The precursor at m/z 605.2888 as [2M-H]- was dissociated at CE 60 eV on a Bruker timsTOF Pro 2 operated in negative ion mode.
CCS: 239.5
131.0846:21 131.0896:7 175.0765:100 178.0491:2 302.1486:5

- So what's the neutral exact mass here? 303.1471
- Formula: C17H21NO4
- Major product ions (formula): 175.0765 C11H11O2-
- Name: 2-[4-(4-cyclobutylbenzoyl)morpholin-2-yl]acetic acid
- Enter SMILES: O=C(O)CC1CN(C(=O)c2ccc(C3CCC3)cc2)CCO1
